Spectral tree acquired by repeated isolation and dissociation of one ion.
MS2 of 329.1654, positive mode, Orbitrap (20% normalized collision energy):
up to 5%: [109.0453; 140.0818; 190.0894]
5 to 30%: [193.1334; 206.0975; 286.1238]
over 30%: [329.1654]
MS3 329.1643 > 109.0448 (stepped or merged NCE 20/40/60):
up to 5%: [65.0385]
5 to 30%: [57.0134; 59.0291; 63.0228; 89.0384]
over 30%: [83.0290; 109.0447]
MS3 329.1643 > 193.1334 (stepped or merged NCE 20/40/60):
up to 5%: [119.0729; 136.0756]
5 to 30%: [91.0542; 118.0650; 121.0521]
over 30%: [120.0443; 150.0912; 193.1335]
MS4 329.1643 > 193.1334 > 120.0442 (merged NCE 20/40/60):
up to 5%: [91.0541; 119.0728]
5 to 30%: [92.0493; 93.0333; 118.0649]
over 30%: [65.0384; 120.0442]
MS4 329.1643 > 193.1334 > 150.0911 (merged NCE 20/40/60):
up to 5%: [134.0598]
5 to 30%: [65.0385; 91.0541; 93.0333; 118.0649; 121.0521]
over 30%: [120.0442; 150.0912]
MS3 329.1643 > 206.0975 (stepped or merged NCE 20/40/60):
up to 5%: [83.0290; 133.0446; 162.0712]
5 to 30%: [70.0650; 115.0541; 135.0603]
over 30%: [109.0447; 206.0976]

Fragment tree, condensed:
C19H22FN2O2+ -(C12H16N2O2)-> C7H6F+
C19H22FN2O2+ -(C8H5FO)-> C11H17N2O+ -(C4H11N)-> C7H6NO+
C19H22FN2O2+ -(C8H5FO)-> C11H17N2O+ -(C2H5N)-> C9H12NO+
C19H22FN2O2+ -(C7H9NO)-> C12H13FNO+
- Identify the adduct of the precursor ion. [M+H]+
- Give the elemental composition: C19H21FN2O2
- Report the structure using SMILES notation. COc1ccccc1N1CCN(C(=O)Cc2cccc(F)c2)CC1
